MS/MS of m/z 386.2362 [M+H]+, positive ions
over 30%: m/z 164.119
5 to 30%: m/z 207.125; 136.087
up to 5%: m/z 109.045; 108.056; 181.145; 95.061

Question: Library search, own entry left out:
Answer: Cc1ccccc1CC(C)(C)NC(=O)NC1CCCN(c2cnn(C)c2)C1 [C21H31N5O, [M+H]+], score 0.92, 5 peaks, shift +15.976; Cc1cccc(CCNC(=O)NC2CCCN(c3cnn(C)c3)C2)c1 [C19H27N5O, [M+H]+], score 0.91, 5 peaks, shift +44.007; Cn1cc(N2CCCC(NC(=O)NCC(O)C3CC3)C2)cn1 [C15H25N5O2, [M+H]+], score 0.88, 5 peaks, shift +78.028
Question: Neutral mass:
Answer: 385.2278
Question: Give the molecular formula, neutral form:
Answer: C21H28FN5O
Question: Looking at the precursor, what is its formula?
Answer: C21H29FN5O+
Question: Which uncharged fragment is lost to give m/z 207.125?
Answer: C11H14FN
Question: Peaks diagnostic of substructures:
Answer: 109.045 = fluorobenzyl
Question: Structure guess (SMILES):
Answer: Cn1cc(N2CCCC(NC(=O)NC3(Cc4cccc(F)c4)CCC3)C2)cn1
Question: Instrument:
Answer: Bruker timsTOF Pro 2
Question: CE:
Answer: 40 eV
Question: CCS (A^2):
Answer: 190.4
